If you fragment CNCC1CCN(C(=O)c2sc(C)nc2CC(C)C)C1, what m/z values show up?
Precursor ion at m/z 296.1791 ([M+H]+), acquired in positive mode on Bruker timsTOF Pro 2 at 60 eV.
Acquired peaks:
```
70.995 (0.40)
77.039 (1.00)
79.054 (0.88) = C6H7+
85.011 (0.26)
97.011 (0.26) = C5H5S+
98.019 (0.13)
98.990 (0.11)
99.026 (0.14)
107.049 (0.18)
108.057 (0.09)
112.022 (0.44) = C5H6NS+
113.042 (0.12)
123.027 (0.93) = C7H7S+
126.037 (0.10)
138.038 (0.39) = C7H8NS+
140.017 (0.35) = C6H6NOS+
140.053 (0.21) = C7H10NS+
154.068 (0.10) = C8H12NS+
164.053 (0.78) = C9H10NS+
166.032 (0.08) = C8H8NOS+
```
Ion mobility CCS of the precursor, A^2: 171.7
